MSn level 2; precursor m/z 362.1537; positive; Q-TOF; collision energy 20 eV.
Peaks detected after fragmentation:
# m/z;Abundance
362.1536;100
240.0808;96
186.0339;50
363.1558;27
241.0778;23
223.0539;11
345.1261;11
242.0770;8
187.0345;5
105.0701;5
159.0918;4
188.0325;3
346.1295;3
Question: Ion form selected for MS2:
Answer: [M+H]+
Question: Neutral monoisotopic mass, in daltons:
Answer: 361.1460
Question: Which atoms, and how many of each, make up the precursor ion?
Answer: C18H24N3O3S+
Question: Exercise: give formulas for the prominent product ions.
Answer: 345.1261 C18H21N2O3S+, 159.0918 C10H11N2+, 105.0701 C8H9+
Question: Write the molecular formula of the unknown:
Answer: C18H23N3O3S
Question: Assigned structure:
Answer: O=S(N)(=O)c1cccnc1N1CCC(OCCc2ccccc2)CC1
Question: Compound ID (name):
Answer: 2-[4-(2-phenylethoxy)piperidin-1-yl]pyridine-3-sulfonamide
